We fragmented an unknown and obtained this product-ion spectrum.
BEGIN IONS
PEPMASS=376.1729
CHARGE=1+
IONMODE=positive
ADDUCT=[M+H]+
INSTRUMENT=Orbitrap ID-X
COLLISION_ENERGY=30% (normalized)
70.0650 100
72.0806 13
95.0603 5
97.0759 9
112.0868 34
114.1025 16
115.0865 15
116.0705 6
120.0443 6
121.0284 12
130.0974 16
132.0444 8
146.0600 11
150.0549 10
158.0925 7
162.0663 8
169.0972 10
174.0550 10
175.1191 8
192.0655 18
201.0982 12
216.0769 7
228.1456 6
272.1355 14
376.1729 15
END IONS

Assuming [M+H]+, what neutral mass results? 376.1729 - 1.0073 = 375.1656 Da.
Tolerance 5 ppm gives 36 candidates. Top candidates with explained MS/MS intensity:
C16H21N7O4 +0.3 ppm, 100%
C14H23F2N7OS +0.9 ppm, 85%
C13H22FN7O5 -2.7 ppm, 95%
C14H26N5O5P -4.1 ppm, 95%
C15H26ClN5O4 -4.6 ppm, 83%
Fragment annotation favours C16H21N7O4, with a +0.3 ppm error and RDBE of 10.
Observed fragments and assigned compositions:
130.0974 C5H12N3O+, loss of C11H10N4O3
115.0865 C5H11N2O+, loss of C11H11N5O3
114.1025 C5H12N3+, loss of C11H10N4O4
112.0868 C5H10N3+, loss of C11H12N4O4
70.0650 C4H8N+, loss of C12H14N6O4
Candidate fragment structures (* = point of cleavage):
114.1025 *C(*)CCCN=C(N)N
112.0868 *C(*)CCCN=C(N)N
The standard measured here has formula C16H21N7O4 and structure NC(N)=NCCCC(NC(=O)CCn1nnc2ccccc2c1=O)C(=O)O.
The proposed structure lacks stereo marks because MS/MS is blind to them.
